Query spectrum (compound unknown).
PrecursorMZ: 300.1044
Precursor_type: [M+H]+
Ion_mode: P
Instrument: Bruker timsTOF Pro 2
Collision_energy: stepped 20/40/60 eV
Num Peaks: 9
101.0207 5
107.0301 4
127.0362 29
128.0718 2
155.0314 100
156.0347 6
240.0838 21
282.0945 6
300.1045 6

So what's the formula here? C14H15F2NO4. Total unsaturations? 7. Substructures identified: carboxylic acid, amide, benzene ring, morpholine, aryl fluoride. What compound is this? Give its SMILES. Cc1cc(F)c(C(=O)N2CCOC(CC(=O)O)C2)cc1F.
